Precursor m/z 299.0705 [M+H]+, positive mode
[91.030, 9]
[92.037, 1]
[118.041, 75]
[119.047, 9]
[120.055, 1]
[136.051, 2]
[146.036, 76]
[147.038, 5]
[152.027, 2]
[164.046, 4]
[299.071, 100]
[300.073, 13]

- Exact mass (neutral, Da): 298.0621
- Formulas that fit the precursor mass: C15H11ClN4O (+3.6 ppm), C10H11FN6O2S (-5.4 ppm), C18H7FN4 (-7.6 ppm), C8H8ClFN10 (+8.8 ppm); 62 CHNOPSFCl formulas within 10 ppm
- What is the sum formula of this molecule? C15H11ClN4O
- Assign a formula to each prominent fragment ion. 146.036 C7H4N3O+; 118.041 C6H4N3+
- Give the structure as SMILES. c1cc(Cl)c2c(c1)N(C(=O)c1ccnc3[nH]cnc13)CC2
- Which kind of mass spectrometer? Bruker timsTOF Pro 2
- CE: stepped 20/40/60 eV
